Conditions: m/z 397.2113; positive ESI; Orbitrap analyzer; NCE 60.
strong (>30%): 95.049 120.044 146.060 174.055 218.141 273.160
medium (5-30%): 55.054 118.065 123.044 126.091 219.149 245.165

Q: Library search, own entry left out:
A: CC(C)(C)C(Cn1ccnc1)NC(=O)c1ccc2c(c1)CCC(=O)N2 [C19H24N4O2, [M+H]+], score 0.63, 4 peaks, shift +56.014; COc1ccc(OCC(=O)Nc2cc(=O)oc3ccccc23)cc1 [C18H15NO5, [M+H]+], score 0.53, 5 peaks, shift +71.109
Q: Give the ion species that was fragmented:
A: [M+H]+
Q: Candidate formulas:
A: C16H30F6N2S (+1.6 ppm), C21H30F2N2OS (-1.7 ppm), C13H30Cl2N10 (+2.1 ppm), C23H28N2O4 (-2.2 ppm), C12H29F4N6O2P (+3.7 ppm); 36 CHNOPSFCl formulas within 5 ppm
Q: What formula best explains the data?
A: C23H28N2O4
Q: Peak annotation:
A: 273.160 C16H21N2O2+, 174.055 C10H8NO2+, 120.044 C7H6NO+
Q: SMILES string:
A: COc1ccccc1OC(C)C(=O)Nc1cccc(C(=O)N2CCC(C)CC2)c1
